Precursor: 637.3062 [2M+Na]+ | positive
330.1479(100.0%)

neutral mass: 307.1584
formula: C17H22FNO3
fragments: 330.1479 C17H22FNNaO3+
instrument: Bruker timsTOF Pro 2
collision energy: 20/40/60 eV combined
ccs: 241.6
